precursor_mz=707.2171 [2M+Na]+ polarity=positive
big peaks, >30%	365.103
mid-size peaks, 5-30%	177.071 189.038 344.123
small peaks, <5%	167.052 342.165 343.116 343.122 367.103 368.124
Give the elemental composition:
C17H15FN4O3
Main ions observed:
177.071 C11H10FO+
Key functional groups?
amide, benzene ring, furan, aryl fluoride
Which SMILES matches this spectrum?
Cc1c(C(C)NC(=O)c2nccnc2C(N)=O)oc2ccc(F)cc12
Q: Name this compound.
N2-[1-(5-fluoro-3-methyl-1-benzofuran-2-yl)ethyl]pyrazine-2,3-dicarboxamide
MS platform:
Bruker timsTOF Pro 2
Collision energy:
40 eV
Collision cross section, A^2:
244.7
